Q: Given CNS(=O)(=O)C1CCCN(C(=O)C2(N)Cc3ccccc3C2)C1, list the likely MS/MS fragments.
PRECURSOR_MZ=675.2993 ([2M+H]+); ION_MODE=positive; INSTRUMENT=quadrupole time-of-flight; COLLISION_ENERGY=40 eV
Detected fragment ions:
[
	179.0855 : 100
	132.0823 : 38
	181.0790 : 7
	180.0806 : 4
	205.0652 : 2
]
